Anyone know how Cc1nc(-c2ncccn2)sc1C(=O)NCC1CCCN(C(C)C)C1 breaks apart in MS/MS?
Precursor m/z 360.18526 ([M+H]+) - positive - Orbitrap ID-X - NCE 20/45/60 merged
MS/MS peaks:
large (> 30 %): 176.02776, 204.02254, 360.18499
medium (5–30 %): 70.99489, 178.04328
small (≤ 5 %): 44.04946, 86.09623, 98.09626, 136.00893, 138.12763, 140.14329, 183.14910, 217.05421
